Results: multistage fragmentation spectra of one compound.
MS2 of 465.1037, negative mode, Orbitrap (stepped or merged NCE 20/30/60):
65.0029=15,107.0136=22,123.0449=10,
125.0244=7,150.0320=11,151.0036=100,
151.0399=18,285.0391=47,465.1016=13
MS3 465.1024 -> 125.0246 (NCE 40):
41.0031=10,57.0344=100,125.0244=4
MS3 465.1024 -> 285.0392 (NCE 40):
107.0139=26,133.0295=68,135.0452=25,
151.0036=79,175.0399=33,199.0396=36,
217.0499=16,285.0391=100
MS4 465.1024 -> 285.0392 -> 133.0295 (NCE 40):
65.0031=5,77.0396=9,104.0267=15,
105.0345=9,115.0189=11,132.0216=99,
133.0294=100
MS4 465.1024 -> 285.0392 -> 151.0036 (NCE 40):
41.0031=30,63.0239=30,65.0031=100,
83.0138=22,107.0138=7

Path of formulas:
C21H21O12- -(C15H16O9)-> C6H5O3-
C21H21O12- -(C6H12O6)-> C15H9O6- -(C7H4O4)-> C8H5O2-
C21H21O12- -(C6H12O6)-> C15H9O6- -(C8H6O2)-> C7H3O4-
- How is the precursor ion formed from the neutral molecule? [M-H]-
- Write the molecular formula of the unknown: C21H22O12
- Predicted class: Phenylpropanoids and polyketides > Flavonoids > Flavonoid glycosides
- In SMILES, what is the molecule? O=C1c2c(O)cc(O)cc2OC(c2ccc(O)c(O)c2)C1OC1OC(CO)C(O)C(O)C1O
- Name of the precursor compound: Taxifolin-3-glucoside
